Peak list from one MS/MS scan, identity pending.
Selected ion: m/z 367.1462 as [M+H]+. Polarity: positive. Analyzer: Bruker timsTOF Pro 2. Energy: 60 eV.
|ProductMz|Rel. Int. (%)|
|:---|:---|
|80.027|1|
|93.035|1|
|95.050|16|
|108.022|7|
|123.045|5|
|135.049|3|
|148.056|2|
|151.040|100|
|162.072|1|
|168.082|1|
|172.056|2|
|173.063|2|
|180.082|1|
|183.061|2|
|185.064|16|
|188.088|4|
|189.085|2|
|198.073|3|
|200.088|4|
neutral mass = 366.1380
formula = C21H19FN2O3
smiles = c1(OC)ccc(C(=O)N2CC=C(c3c[nH]c4cc(F)ccc34)CC2)c(O)c1
